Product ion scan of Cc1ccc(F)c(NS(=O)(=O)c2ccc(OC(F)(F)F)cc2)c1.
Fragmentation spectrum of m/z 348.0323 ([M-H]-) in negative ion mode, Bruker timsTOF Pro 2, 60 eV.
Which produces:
84.992 ... 34 "CF3O-"; 102.035 ... 2 "C7H4N-"; 103.043 ... 17; 104.051 ... 9 "C7H6N-"; 108.022 ... 2; 123.048 ... 6; 124.057 ... 100 "C7H7FN-"; 194.061 ... 2
